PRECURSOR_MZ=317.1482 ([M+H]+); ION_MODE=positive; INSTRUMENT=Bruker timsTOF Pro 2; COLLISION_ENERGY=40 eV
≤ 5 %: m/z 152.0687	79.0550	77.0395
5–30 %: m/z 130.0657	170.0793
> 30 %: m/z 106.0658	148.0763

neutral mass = 316.1399
formula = C15H19F3N2O2
fragments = 170.0793 C6H11F3NO+; 130.0657 C9H8N+
smiles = CC(=O)Nc1ccccc1CN1CCC(O)(C(F)(F)F)CC1
